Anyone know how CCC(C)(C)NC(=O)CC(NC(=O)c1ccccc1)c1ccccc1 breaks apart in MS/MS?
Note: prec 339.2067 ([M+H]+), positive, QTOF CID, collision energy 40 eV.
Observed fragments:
**>30%** 105.0340 [C7H5O+] 131.0495 [C9H7O+]
**5-30%** 77.0391 [C6H5+] 103.0548 [C8H7+] 106.0664 [C7H8N+] 122.0606 [C7H8NO+] 148.0764 [C9H10NO+] 210.0918 [C14H12NO+]
**<5%** 105.0710 [C8H9+]
Collision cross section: 189.8
